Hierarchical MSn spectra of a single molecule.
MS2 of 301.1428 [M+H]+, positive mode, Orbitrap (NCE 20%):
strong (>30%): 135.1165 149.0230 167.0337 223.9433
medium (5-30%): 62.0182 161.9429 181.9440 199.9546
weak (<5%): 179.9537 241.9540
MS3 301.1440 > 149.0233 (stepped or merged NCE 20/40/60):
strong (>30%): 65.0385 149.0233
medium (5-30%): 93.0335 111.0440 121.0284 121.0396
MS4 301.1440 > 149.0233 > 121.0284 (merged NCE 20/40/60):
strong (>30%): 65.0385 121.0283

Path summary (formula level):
C18H21O4+ -(C10H16O)-> C8H5O3+ -(CO)-> C7H5O2+
- Candidate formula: C18H20O4
- Output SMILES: O=C(O)c1ccccc1C(=O)OC1CC2CC1C1CCCC21
